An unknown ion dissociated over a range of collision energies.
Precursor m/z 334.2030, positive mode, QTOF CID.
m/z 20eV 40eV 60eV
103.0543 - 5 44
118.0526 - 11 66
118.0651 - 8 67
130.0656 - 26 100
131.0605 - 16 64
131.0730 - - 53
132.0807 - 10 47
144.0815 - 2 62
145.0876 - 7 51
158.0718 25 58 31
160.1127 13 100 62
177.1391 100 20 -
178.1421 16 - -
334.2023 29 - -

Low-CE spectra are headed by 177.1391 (C11H17N2+); high-CE spectra are headed by 130.0656 (C9H8N+).
1. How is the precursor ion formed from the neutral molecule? [M+H]+
2. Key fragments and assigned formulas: 177.1391 C11H17N2+, 160.1127 C11H14N+, 158.0718 C9H8N3+, 145.0876 C10H11N+, 144.0815 C10H10N+, 132.0807 C9H10N+, 131.0730 C9H9N+, 131.0605 C8H7N2+
3. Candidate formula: C20H23N5
4. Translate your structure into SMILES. CN1CC(CNCc2c[nH]nc2-c2cccnc2)Cc2ccccc21
